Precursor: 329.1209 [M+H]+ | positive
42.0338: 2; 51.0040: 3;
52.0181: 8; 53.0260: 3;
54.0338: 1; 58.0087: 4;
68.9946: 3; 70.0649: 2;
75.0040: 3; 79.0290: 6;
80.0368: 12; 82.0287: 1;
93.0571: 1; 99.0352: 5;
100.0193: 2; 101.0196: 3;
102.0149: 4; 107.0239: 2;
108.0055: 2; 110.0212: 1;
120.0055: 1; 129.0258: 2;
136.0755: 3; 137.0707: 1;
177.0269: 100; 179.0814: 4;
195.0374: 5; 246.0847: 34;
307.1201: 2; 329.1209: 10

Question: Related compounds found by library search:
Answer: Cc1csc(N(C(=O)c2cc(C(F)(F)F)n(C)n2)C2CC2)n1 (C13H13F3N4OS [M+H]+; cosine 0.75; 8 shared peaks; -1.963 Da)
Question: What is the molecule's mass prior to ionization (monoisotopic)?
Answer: 328.1147
Question: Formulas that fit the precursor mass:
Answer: C14H15F3N4O2 (-3.3 ppm), C9H21FN6O2S2 (-4.6 ppm), C14H20F4O2S (+4.9 ppm); 32 CHNOPSFCl formulas within 5 ppm
Question: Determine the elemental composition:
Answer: C14H15F3N4O2
Question: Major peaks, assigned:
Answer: 246.0847 C10H11F3N3O+, 177.0269 C6H4F3N2O+, 80.0368 C4H4N2+, 79.0290 C4H3N2+, 52.0181 C3H2N+
Question: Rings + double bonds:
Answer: 8
Question: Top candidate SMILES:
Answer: Cc1cc(C2CCCN2C(=O)c2cc(C(F)(F)F)nn2C)no1
Question: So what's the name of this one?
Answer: 5-METHYL-3-{1-[1-METHYL-3-(TRIFLUOROMETHYL)-1H-PYRAZOLE-5-CARBONYL]PYRROLIDIN-2-YL}-1,2-OXAZOLE
Question: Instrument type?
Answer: Orbitrap ID-X, MSn scans merged into one pseudo-MS2
Question: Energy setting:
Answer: stepped or merged NCE 20/30/40/60
